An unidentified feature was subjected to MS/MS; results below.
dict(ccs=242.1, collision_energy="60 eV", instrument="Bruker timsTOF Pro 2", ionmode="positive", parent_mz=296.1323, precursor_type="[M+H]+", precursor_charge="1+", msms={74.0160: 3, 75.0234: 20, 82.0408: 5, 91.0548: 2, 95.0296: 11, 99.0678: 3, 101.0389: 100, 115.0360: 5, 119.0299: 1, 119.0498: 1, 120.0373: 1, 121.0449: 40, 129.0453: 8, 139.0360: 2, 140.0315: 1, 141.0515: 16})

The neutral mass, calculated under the [M+H]+ assumption, is 296.1323 - 1.0073 = 295.1250 Da.
20 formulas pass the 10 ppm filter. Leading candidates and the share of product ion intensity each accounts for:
C13H15F2N5O +1.9 ppm, 100%
C13H18FN5S -5.7 ppm, 89%
C16H14FN5 +5.8 ppm, 89%
m/z 141.0515 fits C13H15F2N5O (as C8H7F2+) and rules out C16H14FN5.
Best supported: C13H15F2N5O, mass error +1.9 ppm, RDBE 8.
MS2 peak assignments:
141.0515 C8H7F2+, loss of C5H9N5O
121.0449 C8H6F+, loss of C5H10FN5O
115.0360 C6H5F2+, loss of C7H11N5O
101.0389 C8H5+, loss of C5H11F2N5O
95.0296 C6H4F+, loss of C7H12FN5O
75.0234 C6H3+, loss of C7H13F2N5O
Pretty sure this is CNC(=O)NCc1cn(C(C)c2ccc(F)cc2F)nn1 - formula checks out as C13H15F2N5O.
